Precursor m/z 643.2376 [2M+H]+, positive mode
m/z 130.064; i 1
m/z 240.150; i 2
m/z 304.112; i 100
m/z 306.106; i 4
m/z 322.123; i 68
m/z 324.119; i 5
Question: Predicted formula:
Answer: C15H19N3O3S
Question: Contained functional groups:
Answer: alcohol, aniline nitrogen, sulfonamide, benzene ring, imidazole
Question: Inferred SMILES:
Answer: CC(C)n1cnc(S(=O)(=O)Nc2ccccc2C=CCO)c1
Question: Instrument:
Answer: Bruker timsTOF Pro 2
Question: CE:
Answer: 20 eV
Question: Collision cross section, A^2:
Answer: 238.9
